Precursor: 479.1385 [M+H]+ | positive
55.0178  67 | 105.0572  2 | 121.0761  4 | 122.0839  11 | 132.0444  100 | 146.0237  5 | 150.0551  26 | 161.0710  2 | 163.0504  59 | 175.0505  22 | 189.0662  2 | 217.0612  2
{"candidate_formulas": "C24H22N4O5S (+0.3 ppm), C15H28ClFN4O8S (+2.5 ppm), C14H23N8O9P (-2.8 ppm); 199 CHNOPSFCl formulas within 5 ppm", "formula": "C24H22N4O5S", "precursor_ion": "C24H23N4O5S+", "fragments": "175.0505 C9H7N2O2+; 163.0504 C8H7N2O2+; 132.0444 C8H6NO+; 122.0839 C7H10N2+; 55.0178 C3H3O+", "smiles": "Cc1ccc(NC(=O)CCn2c(=O)[nH]c(=O)c3ccccc32)cc1NS(=O)(=O)c1ccccc1", "instrument": "Orbitrap ID-X", "collision_energy": "NCE 60%"}
